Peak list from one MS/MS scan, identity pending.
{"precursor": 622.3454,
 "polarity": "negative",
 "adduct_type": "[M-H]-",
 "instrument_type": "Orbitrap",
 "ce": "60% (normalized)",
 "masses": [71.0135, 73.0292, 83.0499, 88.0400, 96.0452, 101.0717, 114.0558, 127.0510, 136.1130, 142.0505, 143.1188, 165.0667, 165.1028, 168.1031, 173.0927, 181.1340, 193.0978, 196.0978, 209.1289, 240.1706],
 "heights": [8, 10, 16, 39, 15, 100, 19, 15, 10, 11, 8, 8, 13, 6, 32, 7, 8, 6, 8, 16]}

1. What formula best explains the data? C30H49N5O9
2. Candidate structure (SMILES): C1(=O)NC(C(C)CC)C(=O)N(C)C(C(C)C)C(=O)N(C)C(C)C(=O)NCCC(=O)OC(CC(C)C(=O)O)C(=O)N2CCCC12
3. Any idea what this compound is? Destruxin D
4. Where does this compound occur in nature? Metarhizium anisopliae
